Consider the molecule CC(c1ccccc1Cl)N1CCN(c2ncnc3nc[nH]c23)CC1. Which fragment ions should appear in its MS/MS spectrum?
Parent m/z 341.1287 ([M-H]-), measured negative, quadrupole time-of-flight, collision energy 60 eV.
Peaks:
large (above 30% of base peak)	146.048 [C6H4N5-] 160.063 [C7H6N5-]
medium (5-30%)	92.025 117.021 [C5HN4-] 118.028 [C5H2N4-] 119.036 [C5H3N4-] 132.044 [C6H4N4-] 133.039 [C5H3N5-] 134.046 [C5H4N5-] 144.031 [C6H2N5-] 158.047 [C7H4N5-] 159.046 185.058 201.090 [C9H9N6-] 229.122
small (below 5%)	174.078 [C8H8N5-]
Ion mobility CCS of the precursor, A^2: 187.8
